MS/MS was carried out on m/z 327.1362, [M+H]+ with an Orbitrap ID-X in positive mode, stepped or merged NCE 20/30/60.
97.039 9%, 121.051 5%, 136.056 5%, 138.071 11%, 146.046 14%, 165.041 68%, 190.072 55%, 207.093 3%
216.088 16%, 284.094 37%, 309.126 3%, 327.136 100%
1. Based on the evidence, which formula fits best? C16H15FN6O
2. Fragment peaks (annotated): 284.094 C14H11FN5O+, 216.088 C10H10N5O+, 190.072 C8H8N5O+, 146.046 C6H4N5+, 138.071 C8H9FN+
3. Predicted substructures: amide, aniline nitrogen, benzene ring, piperazine, pyrimidine, aryl fluoride
4. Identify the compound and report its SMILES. O=C(c1nc2ncccn2n1)N1CCN(c2ccc(F)cc2)CC1
